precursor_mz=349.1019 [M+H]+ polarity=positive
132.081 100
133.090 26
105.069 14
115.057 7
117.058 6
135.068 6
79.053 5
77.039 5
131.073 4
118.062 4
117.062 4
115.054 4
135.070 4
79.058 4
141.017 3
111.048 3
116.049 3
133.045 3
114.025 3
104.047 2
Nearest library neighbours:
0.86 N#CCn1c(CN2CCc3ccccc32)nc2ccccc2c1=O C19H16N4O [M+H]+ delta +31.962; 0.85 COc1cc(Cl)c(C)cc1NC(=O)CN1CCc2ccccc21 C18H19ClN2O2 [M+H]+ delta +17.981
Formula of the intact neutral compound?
C17H17FN2O3S
Annotate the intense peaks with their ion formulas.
135.068 C8H9NO+, 132.081 C9H10N+, 131.073 C9H9N+, 115.054 C9H7+, 105.069 C8H9+
Predicted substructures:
amide, aniline nitrogen, sulfonamide, benzene ring, aryl fluoride
Predicted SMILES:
CC(=O)Nc1cc(S(=O)(=O)Nc2ccc3c(c2)CCC3)ccc1F
Instrument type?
Bruker timsTOF Pro 2
CE:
60 eV
CCS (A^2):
183.9
